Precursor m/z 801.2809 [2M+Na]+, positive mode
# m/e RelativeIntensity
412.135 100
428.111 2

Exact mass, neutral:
389.1450
Anyone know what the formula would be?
C18H22F3NO5
Instrument:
Bruker timsTOF Pro 2
CE:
40 eV
CCS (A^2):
253.7
